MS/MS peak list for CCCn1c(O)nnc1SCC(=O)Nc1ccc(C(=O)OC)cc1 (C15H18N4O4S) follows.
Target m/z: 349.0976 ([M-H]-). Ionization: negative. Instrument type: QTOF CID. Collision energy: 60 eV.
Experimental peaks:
mz <- c(71.9787, 72.9866, 83.0605, 91.0431, 92.0249, 108.0042, 115.0333, 135.0322, 150.0562, 157.0311, 158.0390, 167.0187, 175.0523)
y <- c(795, 1000, 152, 541, 23, 185, 468, 694, 347, 443, 409, 40, 29)
ann <- c(NA, NA, NA, "C6H5N-", "C4H2N3-", NA, NA, NA, "C8H8NO2-", NA, "C5H8N3OS-", NA, NA)
Collision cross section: 187.5
